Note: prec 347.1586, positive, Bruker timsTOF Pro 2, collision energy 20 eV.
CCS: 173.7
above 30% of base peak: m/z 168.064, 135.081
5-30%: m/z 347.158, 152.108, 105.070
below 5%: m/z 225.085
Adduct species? [M+H]+. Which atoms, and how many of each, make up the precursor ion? C16H22F3N2O3+. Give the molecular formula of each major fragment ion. 168.064 C6H9F3NO+, 152.108 C9H14NO+, 135.081 C9H11O+. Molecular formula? C16H21F3N2O3. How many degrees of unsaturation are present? 6. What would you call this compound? N-[(2-methoxy-3-methylphenyl)methyl]-4-(2,2,2-trifluoroethyl)morpholine-3-carboxamide. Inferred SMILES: FC(F)(F)CN1CCOCC1C(=O)NCc1cccc(C)c1OC.
